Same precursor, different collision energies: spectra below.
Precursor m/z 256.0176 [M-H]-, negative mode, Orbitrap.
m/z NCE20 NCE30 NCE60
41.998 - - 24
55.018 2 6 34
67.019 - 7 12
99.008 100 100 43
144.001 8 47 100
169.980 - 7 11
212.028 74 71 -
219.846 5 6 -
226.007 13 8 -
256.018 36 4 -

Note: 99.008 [C4H3O3-] is the top peak at low CE, replaced by 144.001 [C6H4ClFN-] once the energy is high.
- Annotate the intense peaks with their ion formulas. 226.007 C10H6ClFNO2-; 212.028 C10H8ClFNO-; 144.001 C6H4ClFN-; 99.008 C4H3O3-; 67.019 C4H3O-; 55.018 C3H3O-; 41.998 CNO-
- Formula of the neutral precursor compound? C11H9ClFNO3
- Can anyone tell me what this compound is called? 1-(4-chloro-3-fluorophenyl)-5-oxopyrrolidine-3-carboxylic acid
- SMILES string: O=C(O)C1CC(=O)N(c2ccc(Cl)c(F)c2)C1
